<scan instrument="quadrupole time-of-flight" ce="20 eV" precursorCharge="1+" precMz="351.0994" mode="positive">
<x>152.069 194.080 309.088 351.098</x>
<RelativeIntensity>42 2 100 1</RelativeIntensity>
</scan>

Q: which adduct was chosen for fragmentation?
[M+H]+
Identify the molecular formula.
C14H17F3N2O3S
Write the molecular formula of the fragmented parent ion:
C14H18F3N2O3S+
Which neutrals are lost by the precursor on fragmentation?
C2H2O (ketene) to 309.088
Double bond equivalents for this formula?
6
Which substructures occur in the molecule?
amide, sulfonamide, benzene ring, piperidine, trifluoromethyl
Candidate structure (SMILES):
CC(=O)N1CC(NS(=O)(=O)c2ccccc2)CCC1C(F)(F)F
Molecule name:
N-[1-acetyl-6-(trifluoromethyl)piperidin-3-yl]benzenesulfonamide
